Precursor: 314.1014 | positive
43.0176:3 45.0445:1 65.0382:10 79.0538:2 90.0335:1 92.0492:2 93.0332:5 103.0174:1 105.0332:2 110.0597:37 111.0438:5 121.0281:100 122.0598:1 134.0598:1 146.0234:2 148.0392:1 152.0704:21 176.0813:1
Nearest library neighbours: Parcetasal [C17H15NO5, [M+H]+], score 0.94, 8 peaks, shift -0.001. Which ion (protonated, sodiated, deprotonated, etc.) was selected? [M+H]+. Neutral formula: C17H15NO5. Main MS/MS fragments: 152.0704 C8H10NO2+; 121.0281 C7H5O2+; 111.0438 C6H7O2+; 110.0597 C6H8NO+; 65.0382 C5H5+. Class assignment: Depsides and depsidones. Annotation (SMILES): CC(=O)Nc1ccc(OC(=O)c2ccccc2OC(C)=O)cc1. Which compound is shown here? Benorilate. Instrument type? Orbitrap ID-X. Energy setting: 60% (normalized).
